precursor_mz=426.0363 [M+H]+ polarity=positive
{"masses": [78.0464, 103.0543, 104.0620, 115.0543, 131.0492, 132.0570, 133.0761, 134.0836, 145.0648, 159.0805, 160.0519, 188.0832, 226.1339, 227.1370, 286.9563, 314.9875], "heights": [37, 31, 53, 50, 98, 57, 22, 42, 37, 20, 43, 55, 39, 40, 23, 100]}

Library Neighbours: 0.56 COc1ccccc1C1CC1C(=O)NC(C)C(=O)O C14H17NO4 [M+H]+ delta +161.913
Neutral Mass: 425.0288
Formula: C18H17FINO2
Fragments: 314.9875 C12H12IO2+; 286.9563 C10H8IO2+; 188.0832 C12H12O2+; 159.0805 C11H11O+; 145.0648 C10H9O+; 78.0464 C6H6+
Name: N-[3-ethoxy-5-iodo-4-(2-propynyloxy)benzyl]-N-(4-fluorophenyl)amine
Smiles: C#CCOc1c(I)cc(CNc2ccc(F)cc2)cc1OCC
Instrument: Orbitrap ID-X
Collision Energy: NCE 20/30/60 merged
